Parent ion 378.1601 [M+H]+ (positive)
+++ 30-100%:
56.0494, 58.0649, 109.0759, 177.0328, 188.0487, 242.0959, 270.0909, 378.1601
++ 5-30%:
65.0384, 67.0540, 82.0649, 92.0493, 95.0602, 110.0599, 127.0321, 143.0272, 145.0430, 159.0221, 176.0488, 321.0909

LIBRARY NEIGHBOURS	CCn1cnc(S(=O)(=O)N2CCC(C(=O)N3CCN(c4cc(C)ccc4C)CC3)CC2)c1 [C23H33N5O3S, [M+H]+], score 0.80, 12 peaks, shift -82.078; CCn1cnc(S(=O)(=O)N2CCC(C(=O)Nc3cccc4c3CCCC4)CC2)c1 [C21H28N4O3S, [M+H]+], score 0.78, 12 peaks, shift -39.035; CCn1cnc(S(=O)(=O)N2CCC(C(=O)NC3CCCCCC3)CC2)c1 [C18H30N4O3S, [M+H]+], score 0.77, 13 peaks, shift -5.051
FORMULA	C17H23N5O3S
GROUPS	amide, sulfonamide, pyridine, piperidine, imidazole
SMILES	C(=O)(Nc1ncccc1C)C1CCN(S(=O)(=O)c2cn(CC)cn2)CC1
INSTRUMENT	Orbitrap ID-X, MSn scans merged into one pseudo-MS2
COLLISION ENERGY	merged NCE 20/30/40/60
